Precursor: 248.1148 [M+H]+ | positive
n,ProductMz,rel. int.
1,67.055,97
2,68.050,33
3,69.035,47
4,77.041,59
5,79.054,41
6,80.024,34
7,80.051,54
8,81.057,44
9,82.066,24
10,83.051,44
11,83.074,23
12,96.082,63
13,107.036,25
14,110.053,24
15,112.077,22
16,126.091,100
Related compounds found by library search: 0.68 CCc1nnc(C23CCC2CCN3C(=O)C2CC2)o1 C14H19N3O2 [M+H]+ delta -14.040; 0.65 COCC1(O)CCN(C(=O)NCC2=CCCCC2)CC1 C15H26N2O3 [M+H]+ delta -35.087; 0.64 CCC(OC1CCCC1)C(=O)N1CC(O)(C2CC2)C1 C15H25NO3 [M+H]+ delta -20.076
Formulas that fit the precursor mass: C11H13N5O2 (+2.4 ppm), C11H21NOS2 (+4.3 ppm), C6H14ClN9 (+5.9 ppm); 10 CHNOPSFCl formulas within 10 ppm
What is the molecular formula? C11H13N5O2
Structure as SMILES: N#Cc1ncn(CC(=O)N2CC(O)(C3CC3)C2)n1
Instrument: Bruker timsTOF Pro 2
CE: 40 eV
